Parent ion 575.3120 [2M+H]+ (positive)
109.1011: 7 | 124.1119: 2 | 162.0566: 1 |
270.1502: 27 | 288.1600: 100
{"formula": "C17H21NO3", "smiles": "O=C(Cc1cccc(C(=O)O)c1)NCC12CCC(CC1)C2", "name": "3-{[({bicyclo[2.2.1]heptan-1-yl}methyl)carbamoyl]methyl}benzoic acid", "instrument": "Bruker timsTOF Pro 2", "collision_energy": "stepped 20/40/60 eV", "ccs": "243.3"}
